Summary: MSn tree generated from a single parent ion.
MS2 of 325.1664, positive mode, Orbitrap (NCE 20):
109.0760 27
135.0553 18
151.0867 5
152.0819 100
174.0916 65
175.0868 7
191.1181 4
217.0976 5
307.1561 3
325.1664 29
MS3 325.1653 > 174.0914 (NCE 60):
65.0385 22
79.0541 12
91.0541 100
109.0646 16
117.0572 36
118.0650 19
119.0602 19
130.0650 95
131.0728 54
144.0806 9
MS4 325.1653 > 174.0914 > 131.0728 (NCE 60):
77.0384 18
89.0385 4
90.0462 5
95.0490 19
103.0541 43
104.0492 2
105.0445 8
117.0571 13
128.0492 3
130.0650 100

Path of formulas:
C18H21N4O2+ -(C7H9N3O)-> C11H12NO+ -(C2H3O)-> C9H9N+
- What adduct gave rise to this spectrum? [M+H]+
- Which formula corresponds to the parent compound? C18H20N4O2
- Which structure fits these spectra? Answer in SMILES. Cc1ccc(N2CC(NC(=O)Nc3cccc(C)n3)CC2=O)cc1
